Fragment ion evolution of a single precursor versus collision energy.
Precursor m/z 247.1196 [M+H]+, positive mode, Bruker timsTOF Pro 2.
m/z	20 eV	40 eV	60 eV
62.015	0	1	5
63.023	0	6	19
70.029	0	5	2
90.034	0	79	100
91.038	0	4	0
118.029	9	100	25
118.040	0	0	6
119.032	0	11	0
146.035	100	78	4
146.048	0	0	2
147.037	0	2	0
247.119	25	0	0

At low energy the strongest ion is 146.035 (C7H4N3O+), but at high energy 90.034 (C6H4N+) outgrows it.
1. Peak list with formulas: 146.035 C7H4N3O+, 90.034 C6H4N+
2. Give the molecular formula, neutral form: C12H14N4O2
3. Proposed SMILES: N1(C(=O)c2ccc3[nH]nnc3c2)CCOCC1C
